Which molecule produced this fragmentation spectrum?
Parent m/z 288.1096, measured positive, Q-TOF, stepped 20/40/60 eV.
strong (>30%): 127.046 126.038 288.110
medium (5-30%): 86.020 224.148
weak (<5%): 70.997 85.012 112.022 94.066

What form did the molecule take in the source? [M+H]+. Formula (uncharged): C13H21NO2S2. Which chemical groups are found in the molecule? thiazole. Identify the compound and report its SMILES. C(C1CCCCC1)S(=O)(=O)Cc1nc(C)c(C)s1. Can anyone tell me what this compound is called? 2-(cyclohexylmethanesulfonylmethyl)-4,5-dimethyl-1,3-thiazole.
